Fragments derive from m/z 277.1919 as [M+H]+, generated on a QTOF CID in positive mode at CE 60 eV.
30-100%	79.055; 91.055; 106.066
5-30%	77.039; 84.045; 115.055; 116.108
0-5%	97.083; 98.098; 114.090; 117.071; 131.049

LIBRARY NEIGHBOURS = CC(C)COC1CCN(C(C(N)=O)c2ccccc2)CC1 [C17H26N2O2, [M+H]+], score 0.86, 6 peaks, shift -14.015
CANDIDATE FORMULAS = C14H29O3P (-2.9 ppm), C16H24N2O2 (+3.1 ppm), C15H29ClO2 (-3.6 ppm), C13H28N2O2S (-9.1 ppm); 8 CHNOPSFCl formulas within 10 ppm
FORMULA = C16H24N2O2
GROUPS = amide, primary amine, benzene ring, morpholine
SMILES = O=C(C(C)C(N)c1ccccc1)N1CC(C)OCC1C
NAME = 3-amino-1-(2,5-dimethylmorpholin-4-yl)-2-methyl-3-phenylpropan-1-one
